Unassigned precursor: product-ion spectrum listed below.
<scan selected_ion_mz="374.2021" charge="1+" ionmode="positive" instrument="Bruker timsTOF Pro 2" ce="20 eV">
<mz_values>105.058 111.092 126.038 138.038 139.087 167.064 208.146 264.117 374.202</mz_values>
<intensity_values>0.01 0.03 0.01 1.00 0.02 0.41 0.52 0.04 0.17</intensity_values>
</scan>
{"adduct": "[M+H]+", "formula": "C19H27N5OS", "smiles": "C1CC1c1ncc(CNCC2CC(=O)N(C)C2c2c(C)nn(C)c2C)s1"}
